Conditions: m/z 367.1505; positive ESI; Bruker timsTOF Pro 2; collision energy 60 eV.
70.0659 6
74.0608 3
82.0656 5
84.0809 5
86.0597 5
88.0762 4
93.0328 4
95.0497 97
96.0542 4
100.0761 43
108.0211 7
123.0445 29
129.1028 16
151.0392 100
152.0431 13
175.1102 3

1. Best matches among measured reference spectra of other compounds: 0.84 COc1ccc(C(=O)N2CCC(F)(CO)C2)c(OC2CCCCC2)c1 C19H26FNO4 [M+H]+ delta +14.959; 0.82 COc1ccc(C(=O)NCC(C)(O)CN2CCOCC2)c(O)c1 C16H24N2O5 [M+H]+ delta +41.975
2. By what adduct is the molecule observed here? [M+H]+
3. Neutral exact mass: 366.1427
4. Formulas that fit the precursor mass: C12H19N10O2P (+0.6 ppm), C16H28FO4PS (+0.6 ppm), C17H22N2O7 (+1.4 ppm), C9H25Cl2FN8O2 (-8.0 ppm); 97 CHNOPSFCl formulas within 10 ppm
5. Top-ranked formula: C17H22N2O7
6. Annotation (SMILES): c1cc(OC)cc(C(=O)N2CCOC(CN(CC(=O)O)C(C)=O)C2)c1O
